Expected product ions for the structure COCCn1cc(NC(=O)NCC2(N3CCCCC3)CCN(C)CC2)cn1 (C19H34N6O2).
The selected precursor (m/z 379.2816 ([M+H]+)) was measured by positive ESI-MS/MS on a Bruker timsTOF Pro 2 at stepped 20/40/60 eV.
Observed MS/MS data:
m/z  Height  Ion
84.0816  9  C5H10N+
110.0974  25  C7H12N+
127.1240  4  C7H15N2+
153.1034  7  C8H13N2O+
168.0781  14  C7H10N3O2+
251.1515  23  C12H19N4O2+
294.1941  100  C14H24N5O2+
379.2820  39  C19H35N6O2+
CCS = 194.0
